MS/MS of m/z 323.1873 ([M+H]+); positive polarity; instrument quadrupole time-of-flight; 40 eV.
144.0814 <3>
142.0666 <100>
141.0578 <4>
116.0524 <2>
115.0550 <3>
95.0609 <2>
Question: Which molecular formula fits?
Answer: C19H22N4O
Question: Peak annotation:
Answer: 144.0814 C10H10N+, 142.0666 C10H8N+, 141.0578 C10H7N+
Question: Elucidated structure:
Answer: Cn1cc(C2OCCCC2NCc2ccc3ncccc3c2)cn1
